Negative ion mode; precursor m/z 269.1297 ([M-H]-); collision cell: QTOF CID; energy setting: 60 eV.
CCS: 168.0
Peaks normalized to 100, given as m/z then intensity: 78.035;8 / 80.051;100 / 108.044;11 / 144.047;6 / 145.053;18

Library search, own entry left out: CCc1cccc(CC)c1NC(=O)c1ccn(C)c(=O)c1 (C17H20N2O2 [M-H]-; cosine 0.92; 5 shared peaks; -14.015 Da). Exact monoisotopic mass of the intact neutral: 270.1368. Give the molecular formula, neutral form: C16H18N2O2. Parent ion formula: C16H17N2O2-. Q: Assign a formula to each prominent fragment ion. 145.053 C9H7NO-, 144.047 C9H6NO-, 108.044 C6H6NO-, 80.051 C5H6N-, 78.035 C5H4N-. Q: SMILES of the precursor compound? CCc1cccc(C)c1NC(=O)c1ccn(C)c(=O)c1.
